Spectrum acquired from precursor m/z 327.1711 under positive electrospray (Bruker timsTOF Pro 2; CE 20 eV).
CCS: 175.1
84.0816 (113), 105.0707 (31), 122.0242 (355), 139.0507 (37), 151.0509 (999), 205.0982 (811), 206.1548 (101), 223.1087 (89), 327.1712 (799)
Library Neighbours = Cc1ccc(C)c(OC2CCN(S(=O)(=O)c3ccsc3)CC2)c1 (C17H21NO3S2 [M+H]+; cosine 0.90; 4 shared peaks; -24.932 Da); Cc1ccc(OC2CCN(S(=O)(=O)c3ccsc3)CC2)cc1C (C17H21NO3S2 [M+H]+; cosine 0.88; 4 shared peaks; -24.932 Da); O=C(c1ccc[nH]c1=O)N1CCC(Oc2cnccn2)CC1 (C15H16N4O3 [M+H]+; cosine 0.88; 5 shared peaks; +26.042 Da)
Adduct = [M+H]+
Candidate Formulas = C10H24FN6O3P (+2.1 ppm), C19H22N2O3 (+2.4 ppm), C12H27N2O6P (+9.7 ppm); 40 CHNOPSFCl formulas within 10 ppm
Formula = C19H22N2O3
Diagnostic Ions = 84.0816 = tetrahydropyridinium (piperidine type)
Groups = amide; benzene ring; pyridine; piperidine
Smiles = c1ccccc1CCOC1CCN(C(=O)c2cccnc2O)CC1
